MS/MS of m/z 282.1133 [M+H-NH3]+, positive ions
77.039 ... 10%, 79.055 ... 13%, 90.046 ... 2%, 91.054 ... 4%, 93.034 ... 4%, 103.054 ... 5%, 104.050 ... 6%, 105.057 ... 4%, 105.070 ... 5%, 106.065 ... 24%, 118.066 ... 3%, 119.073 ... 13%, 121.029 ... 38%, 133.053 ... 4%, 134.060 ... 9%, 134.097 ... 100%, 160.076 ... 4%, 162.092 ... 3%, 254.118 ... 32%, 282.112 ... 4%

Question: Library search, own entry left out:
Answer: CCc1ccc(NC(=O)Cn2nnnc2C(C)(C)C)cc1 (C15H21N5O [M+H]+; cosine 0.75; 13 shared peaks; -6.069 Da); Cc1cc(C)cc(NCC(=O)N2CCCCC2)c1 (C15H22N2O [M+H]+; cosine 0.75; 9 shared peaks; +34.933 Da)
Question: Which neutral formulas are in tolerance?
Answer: C9H20ClFN6O2 (+1.8 ppm), C17H18N2O3 (+2.8 ppm), C11H19N6O2P (+6.2 ppm), C12H24F2N2S2 (-7.8 ppm), C10H15FN8O2 (+8.0 ppm); 32 CHNOPSFCl formulas within 10 ppm
Question: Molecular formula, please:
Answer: C17H18N2O3
Question: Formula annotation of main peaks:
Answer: 254.118 C16H16NO2+, 134.097 C9H12N+, 121.029 C7H5O2+
Question: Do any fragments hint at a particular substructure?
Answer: 77.039 = phenyl
Question: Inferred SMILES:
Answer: CCc1cccc(NC(=O)COc2ccccc2C(N)=O)c1
Question: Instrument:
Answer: Bruker timsTOF Pro 2
Question: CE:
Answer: 20/40/60 eV combined
Question: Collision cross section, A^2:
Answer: 166.2
